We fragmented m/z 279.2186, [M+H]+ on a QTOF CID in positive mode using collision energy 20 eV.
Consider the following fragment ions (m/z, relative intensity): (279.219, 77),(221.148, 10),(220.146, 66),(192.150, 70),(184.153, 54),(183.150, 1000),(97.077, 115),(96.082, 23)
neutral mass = 278.2107
precursor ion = C15H27N4O+
fragments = 220.146 C12H18N3O+; 192.150 C11H18N3+; 183.150 C10H19N2O+; 97.077 C5H9N2+
formula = C15H26N4O
rdbe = 5
groups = amide, tertiary amine, piperidine, imidazole
smiles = CCCNC(=O)CN1CCCCC1c1nccn1CC
